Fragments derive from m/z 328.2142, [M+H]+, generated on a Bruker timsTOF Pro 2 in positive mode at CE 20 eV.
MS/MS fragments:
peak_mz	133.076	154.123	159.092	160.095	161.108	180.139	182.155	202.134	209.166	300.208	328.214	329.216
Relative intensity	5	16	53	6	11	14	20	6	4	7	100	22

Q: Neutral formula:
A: C18H25N5O
Q: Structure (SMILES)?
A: c1ccc(-n2nnnc2CCCN2CCOC3CCCCC32)cc1
Q: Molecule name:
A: 4-[3-(1-phenyl-1H-1,2,3,4-tetrazol-5-yl)propyl]-octahydro-2H-1,4-benzoxazine
